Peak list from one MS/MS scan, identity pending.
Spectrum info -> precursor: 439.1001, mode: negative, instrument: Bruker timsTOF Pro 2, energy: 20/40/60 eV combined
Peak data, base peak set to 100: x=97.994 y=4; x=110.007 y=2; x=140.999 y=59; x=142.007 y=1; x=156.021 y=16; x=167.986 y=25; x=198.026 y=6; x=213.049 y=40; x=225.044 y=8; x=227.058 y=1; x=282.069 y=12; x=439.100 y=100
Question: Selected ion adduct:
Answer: [M-H]-
Question: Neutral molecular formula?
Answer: C22H21ClN4O2S
Question: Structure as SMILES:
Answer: COc1ccc(Cl)cc1NC(=O)CN(C)Cc1c(-c2ccccc2)nc2sccn12
